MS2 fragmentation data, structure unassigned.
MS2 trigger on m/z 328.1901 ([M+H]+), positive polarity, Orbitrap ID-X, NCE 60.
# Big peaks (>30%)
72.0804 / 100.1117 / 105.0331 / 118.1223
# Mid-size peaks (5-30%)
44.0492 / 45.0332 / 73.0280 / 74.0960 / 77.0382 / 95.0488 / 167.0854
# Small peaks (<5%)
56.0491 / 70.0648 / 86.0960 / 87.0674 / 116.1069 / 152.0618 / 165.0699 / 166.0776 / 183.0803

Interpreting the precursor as [M+H]+ gives M = 328.1901 - 1.0073, i.e. 327.1828 Da.
16 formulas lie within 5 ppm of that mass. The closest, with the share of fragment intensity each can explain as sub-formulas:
C15H26ClN5O +0.7 ppm, 85%
C14H26N5O2P +1.3 ppm, 94%
C20H25NO3 -1.9 ppm, 100%
C13H22FN7O2 +2.8 ppm, 94%
C13H25N7OS -4.0 ppm, 85%
Top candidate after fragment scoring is C20H25NO3 at -1.9 ppm with RDBE 9.
So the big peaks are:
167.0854 C13H11+, loss of C7H15NO3
118.1223 C6H16NO+, loss of C14H10O2
105.0331 C7H5O+, loss of C13H21NO2
100.1117 C6H14N+, loss of C14H12O3
77.0382 C6H5+, loss of C14H21NO3; phenyl
73.0280 C3H5O2+, loss of C17H21NO
72.0804 C4H10N+, loss of C16H16O3
45.0332 C2H5O+, loss of C18H21NO2
44.0492 C2H6N+, loss of C18H20O3
How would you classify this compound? Benzenoids > Benzene and substituted derivatives > Diphenylmethanes
Our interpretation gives Benactyzine (C20H25NO3): CCN(CC)CCOC(=O)C(O)(c1ccccc1)c1ccccc1
Other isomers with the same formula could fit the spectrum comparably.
